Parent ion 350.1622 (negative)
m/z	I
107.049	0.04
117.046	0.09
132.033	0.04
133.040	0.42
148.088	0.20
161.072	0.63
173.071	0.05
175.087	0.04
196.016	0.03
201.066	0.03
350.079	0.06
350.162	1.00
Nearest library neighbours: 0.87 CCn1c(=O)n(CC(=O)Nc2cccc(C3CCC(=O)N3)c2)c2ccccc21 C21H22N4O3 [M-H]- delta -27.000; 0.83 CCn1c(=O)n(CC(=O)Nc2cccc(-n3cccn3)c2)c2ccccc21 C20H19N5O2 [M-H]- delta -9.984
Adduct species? [M-H]-
Formula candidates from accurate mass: C19H21N5O2 (-0.1 ppm), C12H26F4N3O2P (-1.1 ppm), C14H22ClN9 (+2.3 ppm); 20 CHNOPSFCl formulas within 5 ppm
Empirical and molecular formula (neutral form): C19H21N5O2
Annotated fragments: 161.072 C9H9N2O-; 148.088 C8H10N3-; 133.040 C7H5N2O-
Substructures: amide; benzene ring; imidazole; pyrimidine
Structure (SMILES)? CCn1c(=O)n(CC(=O)Nc2cnc(CC3CC3)nc2)c2ccccc21
Which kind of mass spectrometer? Orbitrap ID-X
Collision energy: merged NCE 20/45/60
